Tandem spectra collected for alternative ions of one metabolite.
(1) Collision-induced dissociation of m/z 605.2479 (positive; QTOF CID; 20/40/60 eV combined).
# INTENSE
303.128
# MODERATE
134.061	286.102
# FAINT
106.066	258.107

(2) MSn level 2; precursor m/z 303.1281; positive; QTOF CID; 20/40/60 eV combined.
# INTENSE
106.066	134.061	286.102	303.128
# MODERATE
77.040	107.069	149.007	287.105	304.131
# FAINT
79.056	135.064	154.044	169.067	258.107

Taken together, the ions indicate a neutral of 302.1203 from 605.2479 as [2M+H]+; 302.1208 from 303.1281 as [M+H]+.
- State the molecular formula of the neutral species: C15H18N4OS
- Can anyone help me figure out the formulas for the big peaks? from the [M+H]+ precursor, 286.102 C15H16N3OS+; 149.007 C8H5OS+; 134.061 C8H8NO+; 106.066 C7H8N+; 77.040 C6H5+
- Output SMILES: NC(=O)c1ccc(CSc2nnc3n2CCCCC3)cc1
- Name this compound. 4-({5H,6H,7H,8H,9H-[1,2,4]triazolo[4,3-a]azepin-3-ylsulfanyl}methyl)benzamide
